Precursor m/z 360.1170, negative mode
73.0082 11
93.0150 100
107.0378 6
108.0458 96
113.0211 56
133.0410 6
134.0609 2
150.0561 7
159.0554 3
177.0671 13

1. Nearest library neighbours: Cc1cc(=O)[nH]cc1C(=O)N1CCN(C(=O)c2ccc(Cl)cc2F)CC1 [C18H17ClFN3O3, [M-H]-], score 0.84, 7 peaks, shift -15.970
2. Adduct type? [M-H]-
3. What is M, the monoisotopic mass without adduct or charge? 361.1238
4. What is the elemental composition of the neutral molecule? C18H17F2N3O3
5. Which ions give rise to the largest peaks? 177.0671 C9H9N2O2-; 150.0561 C8H8NO2-; 133.0410 C7H5N2O-; 113.0211 C6H3F2-; 108.0458 C6H6NO-; 107.0378 C6H5NO-; 93.0150 C6H2F-; 73.0082 C6H-
6. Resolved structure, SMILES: Cc1cc(=O)c(C(=O)N2CCN(C(=O)c3ccc(F)cc3F)CC2)c[nH]1
7. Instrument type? Bruker timsTOF Pro 2
8. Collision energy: 60 eV
9. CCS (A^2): 186.5
